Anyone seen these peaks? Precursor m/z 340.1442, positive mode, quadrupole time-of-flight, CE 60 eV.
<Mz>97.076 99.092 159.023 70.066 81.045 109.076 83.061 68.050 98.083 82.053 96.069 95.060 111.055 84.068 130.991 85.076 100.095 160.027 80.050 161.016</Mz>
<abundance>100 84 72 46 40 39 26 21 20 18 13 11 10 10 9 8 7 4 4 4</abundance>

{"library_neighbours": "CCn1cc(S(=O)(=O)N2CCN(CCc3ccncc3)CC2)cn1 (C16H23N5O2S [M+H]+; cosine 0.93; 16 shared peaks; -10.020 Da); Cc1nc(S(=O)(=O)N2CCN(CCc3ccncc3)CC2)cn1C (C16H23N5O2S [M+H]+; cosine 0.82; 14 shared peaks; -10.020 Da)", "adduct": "[M+H]+", "candidate_formulas": "C14H21N5O3S (+1.2 ppm), C9H16F3N9O2 (-2.9 ppm), C15H14FN9 (+3.8 ppm); 49 CHNOPSFCl formulas within 10 ppm", "formula": "C14H21N5O3S", "groups": "amide, tertiary amine, sulfonamide, piperazine, pyrazole, alkyne", "smiles": "C1CN(CC(=O)NCC#C)CCN1S(=O)(=O)c1cnn(CC)c1"}
